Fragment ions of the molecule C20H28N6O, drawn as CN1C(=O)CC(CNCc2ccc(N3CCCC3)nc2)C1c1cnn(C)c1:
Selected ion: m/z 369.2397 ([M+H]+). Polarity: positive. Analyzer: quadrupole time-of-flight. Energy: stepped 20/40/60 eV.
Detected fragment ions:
m_z <- c(161.1078, 369.2401, 133.0773, 149.1077, 106.0656, 134.0914, 107.0626)
int <- c(1.00, 0.25, 0.12, 0.10, 0.06, 0.03, 0.02)
assignment <- c("C10H13N2+", "C20H29N6O+", "C8H9N2+", "C9H13N2+", "C7H8N+", NA, "C6H7N2+")
CCS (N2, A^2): 192.3
